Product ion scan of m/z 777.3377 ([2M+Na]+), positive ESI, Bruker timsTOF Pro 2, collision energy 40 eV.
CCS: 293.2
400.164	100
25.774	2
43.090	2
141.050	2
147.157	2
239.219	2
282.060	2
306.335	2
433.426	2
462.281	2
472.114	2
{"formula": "C22H23N3O3", "fragments": "400.164 C22H23N3NaO3+"}
